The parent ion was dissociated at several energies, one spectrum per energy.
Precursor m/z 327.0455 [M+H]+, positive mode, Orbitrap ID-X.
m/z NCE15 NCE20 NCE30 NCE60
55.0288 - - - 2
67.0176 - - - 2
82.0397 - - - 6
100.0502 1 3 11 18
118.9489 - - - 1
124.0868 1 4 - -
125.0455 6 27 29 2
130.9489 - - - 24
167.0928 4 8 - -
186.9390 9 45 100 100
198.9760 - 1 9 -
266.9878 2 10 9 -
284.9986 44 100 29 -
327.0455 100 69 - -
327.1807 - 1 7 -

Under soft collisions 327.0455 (C12H16BrN4O2+) leads; under hard collisions 186.9390 (C6H4BrO2+) leads.
1. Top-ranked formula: C12H15BrN4O2
2. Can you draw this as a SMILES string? O=C(NCc1nncn1C(C)C)c1oc(Br)cc1C
